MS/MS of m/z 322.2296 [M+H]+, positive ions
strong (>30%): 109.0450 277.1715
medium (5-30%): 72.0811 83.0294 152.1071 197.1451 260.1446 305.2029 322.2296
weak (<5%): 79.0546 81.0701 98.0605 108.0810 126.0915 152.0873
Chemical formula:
C18H28FN3O
For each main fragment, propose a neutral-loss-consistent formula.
277.1715 C16H22FN2O+; 260.1446 C16H19FNO+; 197.1451 C11H18FN2+; 109.0450 C7H6F+; 72.0811 C4H10N+
Observed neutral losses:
C2H7N (dimethylamine or ethylamine) to 277.1715
Deduced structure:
CN(C)CCN(Cc1ccc(F)cc1)C(=O)C1CCCC(N)C1
Which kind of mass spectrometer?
Bruker timsTOF Pro 2
Collision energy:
stepped 20/40/60 eV
CCS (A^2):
181.8
